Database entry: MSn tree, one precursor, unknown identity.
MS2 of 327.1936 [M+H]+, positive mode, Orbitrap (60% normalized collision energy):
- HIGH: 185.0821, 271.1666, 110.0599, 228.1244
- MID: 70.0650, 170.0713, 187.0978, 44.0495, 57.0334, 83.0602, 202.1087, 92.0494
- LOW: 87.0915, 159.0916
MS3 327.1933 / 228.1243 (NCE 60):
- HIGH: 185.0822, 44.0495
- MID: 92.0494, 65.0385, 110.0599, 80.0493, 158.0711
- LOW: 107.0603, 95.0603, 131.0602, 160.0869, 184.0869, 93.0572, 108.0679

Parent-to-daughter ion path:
C17H23N6O+, minus C5H9NO gives C12H14N5+
- Predicted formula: C17H22N6O
- Give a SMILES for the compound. CCC(=O)N1CCN(c2ccc(Nc3cccc(C)n3)nn2)CC1
